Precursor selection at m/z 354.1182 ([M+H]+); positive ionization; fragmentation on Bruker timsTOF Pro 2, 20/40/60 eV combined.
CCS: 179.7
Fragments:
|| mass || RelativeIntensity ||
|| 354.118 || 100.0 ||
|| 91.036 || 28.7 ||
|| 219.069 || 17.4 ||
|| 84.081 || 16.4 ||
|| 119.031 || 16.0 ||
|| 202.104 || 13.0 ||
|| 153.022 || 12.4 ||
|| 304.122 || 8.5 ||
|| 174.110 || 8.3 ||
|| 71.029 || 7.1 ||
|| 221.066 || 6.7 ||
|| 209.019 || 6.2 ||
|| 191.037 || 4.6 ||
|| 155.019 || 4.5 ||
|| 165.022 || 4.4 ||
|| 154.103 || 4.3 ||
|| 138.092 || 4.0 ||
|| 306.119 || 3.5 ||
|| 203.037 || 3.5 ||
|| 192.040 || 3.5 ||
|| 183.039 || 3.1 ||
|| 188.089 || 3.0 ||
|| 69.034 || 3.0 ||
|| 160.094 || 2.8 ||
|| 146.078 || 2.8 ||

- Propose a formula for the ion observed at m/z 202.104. C10H14F2NO+
- Proposed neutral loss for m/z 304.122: CF2
- So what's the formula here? C17H18ClF2N3O
- Index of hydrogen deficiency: 9
- SMILES: CC1(C(=O)N2CCCCC2c2nc3cc(Cl)ccc3[nH]2)CC1(F)F
